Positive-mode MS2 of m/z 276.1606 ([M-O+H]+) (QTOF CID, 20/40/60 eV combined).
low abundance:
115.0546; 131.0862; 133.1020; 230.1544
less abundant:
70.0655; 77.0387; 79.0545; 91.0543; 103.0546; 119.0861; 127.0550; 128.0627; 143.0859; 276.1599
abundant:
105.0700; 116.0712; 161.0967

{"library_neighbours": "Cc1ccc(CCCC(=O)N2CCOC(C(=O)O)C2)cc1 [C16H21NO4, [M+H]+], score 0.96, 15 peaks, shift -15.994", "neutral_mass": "291.1471", "candidate_formulas": "C9H18F5N5 (0.0 ppm), C17H17N5 (-0.5 ppm), C16H21NO4 (+4.1 ppm), C14H23F2NOS (+4.8 ppm), C16H22ClN3 (-6.8 ppm); 17 CHNOPSFCl formulas within 10 ppm", "formula": "C16H21NO4", "fragments": "161.0967 C11H13O+; 143.0859 C11H11+; 128.0627 C10H8+; 119.0861 C9H11+; 116.0712 C5H10NO2+; 105.0700 C8H9+; 77.0387 C6H5+; 70.0655 C4H8N+", "smiles": "Cc1ccc(CCCC(=O)N2CCOCC2C(=O)O)cc1", "name": "4-[4-(4-methylphenyl)butanoyl]morpholine-3-carboxylic acid"}
